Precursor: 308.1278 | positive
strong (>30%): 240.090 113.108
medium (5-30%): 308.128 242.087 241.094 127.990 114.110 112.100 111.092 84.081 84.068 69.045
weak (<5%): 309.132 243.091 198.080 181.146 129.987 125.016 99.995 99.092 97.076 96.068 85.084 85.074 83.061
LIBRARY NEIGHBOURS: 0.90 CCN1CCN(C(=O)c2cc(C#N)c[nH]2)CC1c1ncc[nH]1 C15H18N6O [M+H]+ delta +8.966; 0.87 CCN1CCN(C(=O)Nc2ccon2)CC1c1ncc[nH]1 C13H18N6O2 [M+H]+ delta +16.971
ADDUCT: [M+H]+
FORMULA: C14H18ClN5O
GROUPS: amide; tertiary amine; piperazine; imidazole; aryl chloride
SMILES: CCN1CCN(C(=O)c2cc(Cl)c[nH]2)CC1c1ncc[nH]1
INSTRUMENT: Bruker timsTOF Pro 2
COLLISION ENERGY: 20/40/60 eV combined
CCS: 170.9
